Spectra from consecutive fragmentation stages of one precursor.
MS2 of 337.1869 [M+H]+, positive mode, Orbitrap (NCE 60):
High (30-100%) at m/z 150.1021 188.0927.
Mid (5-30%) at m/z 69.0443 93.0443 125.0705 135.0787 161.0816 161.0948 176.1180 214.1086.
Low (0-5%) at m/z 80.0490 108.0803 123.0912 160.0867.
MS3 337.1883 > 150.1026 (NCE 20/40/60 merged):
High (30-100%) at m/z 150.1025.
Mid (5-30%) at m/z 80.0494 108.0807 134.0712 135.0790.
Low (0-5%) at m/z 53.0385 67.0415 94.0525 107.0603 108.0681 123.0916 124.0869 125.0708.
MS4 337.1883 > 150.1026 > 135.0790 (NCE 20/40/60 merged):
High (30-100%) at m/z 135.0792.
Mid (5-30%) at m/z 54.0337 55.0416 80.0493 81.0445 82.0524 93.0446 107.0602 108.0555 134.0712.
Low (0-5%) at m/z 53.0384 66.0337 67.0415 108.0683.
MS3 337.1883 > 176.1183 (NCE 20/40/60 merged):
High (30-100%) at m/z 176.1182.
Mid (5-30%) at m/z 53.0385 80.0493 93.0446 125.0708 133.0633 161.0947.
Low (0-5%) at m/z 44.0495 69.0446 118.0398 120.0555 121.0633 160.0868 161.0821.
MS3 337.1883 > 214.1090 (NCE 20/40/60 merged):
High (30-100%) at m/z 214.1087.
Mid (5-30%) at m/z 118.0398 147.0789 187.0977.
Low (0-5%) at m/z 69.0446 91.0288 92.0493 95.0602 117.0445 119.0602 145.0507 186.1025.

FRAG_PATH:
C17H21N8+ -(C9H9N5)-> C8H12N3+ -(CH3)-> C7H9N3+
C17H21N8+ -(C7H7N5)-> C10H14N3+
C17H21N8+ -(C6H9N3)-> C11H12N5+
FORMULA: C17H20N8
SMILES: CCc1cnc(N2CCN(c3cc(-n4cccn4)ncn3)CC2)nc1
